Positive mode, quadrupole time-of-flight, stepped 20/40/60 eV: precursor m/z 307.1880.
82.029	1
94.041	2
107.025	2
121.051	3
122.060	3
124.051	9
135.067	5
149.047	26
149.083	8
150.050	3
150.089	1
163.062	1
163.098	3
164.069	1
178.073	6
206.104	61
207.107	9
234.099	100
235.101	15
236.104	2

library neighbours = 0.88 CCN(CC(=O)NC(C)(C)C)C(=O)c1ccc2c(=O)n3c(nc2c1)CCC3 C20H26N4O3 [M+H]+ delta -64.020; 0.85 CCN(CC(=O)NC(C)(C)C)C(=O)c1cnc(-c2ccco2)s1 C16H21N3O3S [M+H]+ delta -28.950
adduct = [M+H]+
formula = C14H22N6O2
fragments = 234.099 C10H12N5O2+, 206.104 C9H12N5O+, 178.073 C7H8N5O+, 149.047 C6H5N4O+, 121.051 C5H5N4+
rdbe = 7
groups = amide, pyrazole, pyrimidine
smiles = CCN(CC(=O)NC(C)(C)C)c1nc2c(cnn2C)c(=O)[nH]1
